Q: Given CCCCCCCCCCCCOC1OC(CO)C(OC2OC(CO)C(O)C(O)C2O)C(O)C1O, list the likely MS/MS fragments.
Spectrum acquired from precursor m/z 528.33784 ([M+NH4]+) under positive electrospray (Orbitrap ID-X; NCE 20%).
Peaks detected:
strong (>30%): 85.02812 127.03880 145.04945 163.06015
medium (5-30%): 97.02812
weak (<5%): 91.03868 109.02816 325.11417
